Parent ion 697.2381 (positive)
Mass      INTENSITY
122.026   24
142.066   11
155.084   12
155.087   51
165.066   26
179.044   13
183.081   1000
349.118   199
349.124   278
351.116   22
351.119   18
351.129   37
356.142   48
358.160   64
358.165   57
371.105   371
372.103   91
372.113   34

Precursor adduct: [2M+H]+. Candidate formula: C17H20N2O4S. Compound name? 2-(N-methylmethanesulfonamido)-N-[(2-phenoxyphenyl)methyl]acetamide. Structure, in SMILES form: CN(CC(=O)NCc1ccccc1Oc1ccccc1)S(C)(=O)=O. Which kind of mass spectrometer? Bruker timsTOF Pro 2. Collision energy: 20/40/60 eV combined.
